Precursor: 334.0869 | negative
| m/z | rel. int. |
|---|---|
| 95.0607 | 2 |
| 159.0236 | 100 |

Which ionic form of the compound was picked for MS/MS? [M-H]-. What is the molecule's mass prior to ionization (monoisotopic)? 335.0940. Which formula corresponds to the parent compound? C15H17N3O4S. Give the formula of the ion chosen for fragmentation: C15H16N3O4S-. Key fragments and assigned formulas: 159.0236 C5H7N2O2S-. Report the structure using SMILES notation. Cc1nc(S(=O)(=O)N2CCC(C(=O)O)c3ccccc32)cn1C. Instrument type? Bruker timsTOF Pro 2. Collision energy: 20 eV. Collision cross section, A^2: 178.4.
